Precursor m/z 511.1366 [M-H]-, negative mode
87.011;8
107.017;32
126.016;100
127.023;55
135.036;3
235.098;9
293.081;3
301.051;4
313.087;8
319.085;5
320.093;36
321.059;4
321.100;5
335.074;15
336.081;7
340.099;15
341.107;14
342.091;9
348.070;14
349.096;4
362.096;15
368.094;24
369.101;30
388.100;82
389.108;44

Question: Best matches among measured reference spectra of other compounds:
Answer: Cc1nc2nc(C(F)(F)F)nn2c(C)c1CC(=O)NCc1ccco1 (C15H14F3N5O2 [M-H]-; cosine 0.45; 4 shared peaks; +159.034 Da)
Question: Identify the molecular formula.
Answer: C24H22F2N6O3S
Question: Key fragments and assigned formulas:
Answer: 335.074 C21H8FN4-; 126.016 C6H2F2N-; 107.017 C3H7O2S-
Question: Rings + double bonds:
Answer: 16
Question: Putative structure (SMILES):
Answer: c1(C(=O)c2c(F)ccc(NS(=O)(=O)N(C)CC)c2F)c[nH]c2ncc(-c3cnc(C4CC4)nc3)cc12
Question: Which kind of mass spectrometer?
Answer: Orbitrap ID-X
Question: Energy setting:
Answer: NCE 60%
